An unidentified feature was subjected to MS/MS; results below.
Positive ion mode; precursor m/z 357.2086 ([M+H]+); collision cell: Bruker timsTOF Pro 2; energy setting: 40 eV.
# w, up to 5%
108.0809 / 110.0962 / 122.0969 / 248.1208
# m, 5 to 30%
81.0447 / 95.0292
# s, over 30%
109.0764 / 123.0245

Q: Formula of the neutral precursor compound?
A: C20H25FN4O
Q: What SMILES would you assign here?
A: CCn1ccnc1CN(C(=O)c1ccc(F)cc1)C1CC12CCNCC2
